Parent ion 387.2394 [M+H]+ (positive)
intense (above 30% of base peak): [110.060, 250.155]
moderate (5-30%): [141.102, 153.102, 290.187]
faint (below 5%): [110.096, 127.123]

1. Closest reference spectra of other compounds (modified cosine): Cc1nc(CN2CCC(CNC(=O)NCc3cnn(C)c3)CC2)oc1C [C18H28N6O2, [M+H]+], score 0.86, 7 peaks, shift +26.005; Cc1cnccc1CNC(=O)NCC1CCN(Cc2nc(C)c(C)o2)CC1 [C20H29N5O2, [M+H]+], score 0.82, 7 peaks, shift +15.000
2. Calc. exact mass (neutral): 386.2318
3. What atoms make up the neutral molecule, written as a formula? C21H30N4O3
4. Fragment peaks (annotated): 290.187 C16H24N3O2+; 250.155 C13H20N3O2+; 153.102 C8H13N2O+; 141.102 C7H13N2O+; 110.060 C6H8NO+
5. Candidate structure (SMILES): Cc1nc(CN2CCC(CNC(=O)NCc3cccc(CO)c3)CC2)oc1C
6. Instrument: Orbitrap ID-X
7. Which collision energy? NCE 30
